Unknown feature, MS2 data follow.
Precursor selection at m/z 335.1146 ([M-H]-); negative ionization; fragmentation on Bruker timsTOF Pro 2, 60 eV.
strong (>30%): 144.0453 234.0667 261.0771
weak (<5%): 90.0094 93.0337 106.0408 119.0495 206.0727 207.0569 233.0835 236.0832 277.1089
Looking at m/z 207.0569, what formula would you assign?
C13H7N2O-
So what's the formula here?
C18H16N4O3
In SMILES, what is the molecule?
Cn1cc(-c2ccnc(C=Cc3ccc(OCC(=O)O)cc3)n2)cn1
Give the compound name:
2-(4-{2-[4-(1-methyl-1H-pyrazol-4-yl)pyrimidin-2-yl]ethenyl}phenoxy)acetic acid
